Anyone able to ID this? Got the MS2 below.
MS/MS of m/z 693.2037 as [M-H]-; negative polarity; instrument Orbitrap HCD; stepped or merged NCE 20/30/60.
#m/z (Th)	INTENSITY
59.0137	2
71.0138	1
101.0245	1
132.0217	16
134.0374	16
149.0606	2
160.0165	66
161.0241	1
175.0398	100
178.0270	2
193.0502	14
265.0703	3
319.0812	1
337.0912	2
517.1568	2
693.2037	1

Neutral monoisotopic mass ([M-H]-): 693.2037 + 1.0073 = 694.2110 Da
5 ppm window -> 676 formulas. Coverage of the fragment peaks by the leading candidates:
C28H34F4N4O12 +0.1 ppm, 100%
C32H38O17 +0.1 ppm, 100%
C38H30N8O4S -0.1 ppm, 100%
Tie-break: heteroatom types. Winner C32H38O17 (+0.1 ppm, RDBE 14); runner-up C28H34F4N4O12 needs more element kinds.
Consistent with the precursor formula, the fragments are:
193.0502 C10H9O4-, loss of C22H28O13
175.0398 C10H7O3-, loss of C22H30O14
160.0165 C9H4O3-, loss of C23H33O14
134.0374 C8H6O2-, loss of C24H31O15
132.0217 C8H4O2-, loss of C24H33O15
Superclass/class: Hydroxycinnamic acids and derivatives
Matched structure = helonioside A, C32H38O17, O=C(C=Cc1ccc(O)c(OC)c1)OCC1OC(CO)(OC2OC(CO)C(O)C(O)C2O)C(OC(=O)C=Cc2ccc(O)c(OC)c2)C1O
